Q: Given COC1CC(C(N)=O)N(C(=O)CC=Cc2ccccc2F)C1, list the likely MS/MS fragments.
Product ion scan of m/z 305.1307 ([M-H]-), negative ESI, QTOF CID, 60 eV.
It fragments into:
66.035 ... 6; 111.058 ... 32; 113.038 ... 5; 115.055 ... 100; 141.031 ... 3
141.035 ... 7; 143.081 ... 6; 170.062 ... 11
